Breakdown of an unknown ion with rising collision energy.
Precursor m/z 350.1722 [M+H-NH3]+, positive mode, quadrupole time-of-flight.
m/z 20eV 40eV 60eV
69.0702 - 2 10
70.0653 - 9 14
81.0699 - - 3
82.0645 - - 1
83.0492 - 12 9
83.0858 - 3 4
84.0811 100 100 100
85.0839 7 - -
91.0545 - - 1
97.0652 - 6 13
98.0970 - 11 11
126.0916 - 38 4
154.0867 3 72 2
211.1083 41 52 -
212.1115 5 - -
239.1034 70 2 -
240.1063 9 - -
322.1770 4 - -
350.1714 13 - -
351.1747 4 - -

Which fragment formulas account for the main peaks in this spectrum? 239.1034 C11H15N2O4+, 211.1083 C10H15N2O3+, 154.0867 C8H12NO2+, 126.0916 C7H12NO+, 98.0970 C6H12N+, 97.0652 C6H9O+, 84.0811 C5H10N+, 83.0492 C5H7O+. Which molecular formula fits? C17H26N4O5. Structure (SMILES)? CCC1(CC)C(=O)N(C)C(=O)N(CC(=O)N2CCCCC2C(N)=O)C1=O.
